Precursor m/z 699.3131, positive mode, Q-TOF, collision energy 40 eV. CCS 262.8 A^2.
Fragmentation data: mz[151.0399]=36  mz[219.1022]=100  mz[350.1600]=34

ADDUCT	[2M+H]+
FORMULA	C18H23NO6
GROUPS	carboxylic acid, amide, methoxy, benzene ring, morpholine
SMILES	COc1cc(C(=O)N2CCOCC2C(=O)O)ccc1OC1CCCC1
